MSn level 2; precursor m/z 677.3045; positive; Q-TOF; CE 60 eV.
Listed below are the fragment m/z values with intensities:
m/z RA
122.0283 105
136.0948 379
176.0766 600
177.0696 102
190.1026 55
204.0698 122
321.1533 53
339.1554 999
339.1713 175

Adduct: [2M+H]+
Formula: C14H24F2N2O3S
Precursor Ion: C28H49F4N4O6S2+
Fragments: 136.0948 C6H12F2N+, 122.0283 C3H8NO2S+
Rdbe: 3
Smiles: FC(F)CC1(C)CN(C(=O)C2CCCN(S(=O)(=O)CC)C2)C1
